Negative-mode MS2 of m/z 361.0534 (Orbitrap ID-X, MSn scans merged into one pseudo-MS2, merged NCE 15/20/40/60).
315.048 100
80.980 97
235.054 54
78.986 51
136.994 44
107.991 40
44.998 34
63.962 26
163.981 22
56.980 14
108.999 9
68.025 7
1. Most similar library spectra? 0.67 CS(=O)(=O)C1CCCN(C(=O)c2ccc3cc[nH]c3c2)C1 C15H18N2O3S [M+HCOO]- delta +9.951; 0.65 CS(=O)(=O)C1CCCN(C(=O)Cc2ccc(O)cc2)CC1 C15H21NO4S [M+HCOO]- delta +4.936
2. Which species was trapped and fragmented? [M+HCOO]-
3. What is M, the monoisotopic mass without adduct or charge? 316.0551
4. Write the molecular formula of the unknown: C12H16N2O4S2
5. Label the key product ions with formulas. 315.048 C12H15N2O4S2-; 235.054 C11H11N2O2S-; 80.980 C4HS-
6. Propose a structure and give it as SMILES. CS(=O)(=O)c1cc(C(=O)NCC(=O)N2CCCC2)cs1
7. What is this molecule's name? 5-methanesulfonyl-N-[2-oxo-2-(pyrrolidin-1-yl)ethyl]thiophene-3-carboxamide
